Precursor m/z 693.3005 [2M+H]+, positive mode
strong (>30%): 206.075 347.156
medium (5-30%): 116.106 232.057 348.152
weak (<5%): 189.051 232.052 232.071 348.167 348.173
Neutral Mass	346.1463
Formula	C17H22N4O2S
Groups	alcohol, urea, benzene ring
Smiles	Cc1cc(C)cc(-c2nnc(NC(=O)NCC3CCC(O)C3)s2)c1
Instrument	Bruker timsTOF Pro 2
Collision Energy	stepped 20/40/60 eV
Ccs	280.7
